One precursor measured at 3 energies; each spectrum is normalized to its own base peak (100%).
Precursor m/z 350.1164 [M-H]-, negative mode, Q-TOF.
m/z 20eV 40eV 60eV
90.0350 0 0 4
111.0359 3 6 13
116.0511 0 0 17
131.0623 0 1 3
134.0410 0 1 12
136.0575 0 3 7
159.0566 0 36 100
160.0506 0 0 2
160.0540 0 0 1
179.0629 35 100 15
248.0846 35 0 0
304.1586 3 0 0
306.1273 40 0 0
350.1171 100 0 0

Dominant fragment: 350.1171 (C16H17FN3O5-) at low energy, 159.0566 (C9H7N2O-) at high energy.
fragments	306.1273 C15H17FN3O3-, 248.0846 C12H11FN3O2-, 179.0629 C9H8FN2O-, 159.0566 C9H7N2O-, 134.0410 C8H5FN-, 116.0511 C8H6N-
formula	C16H18FN3O5
smiles	O=C(O)CC1COCCN1C(=O)c1cc(N2CCNC2=O)ccc1F
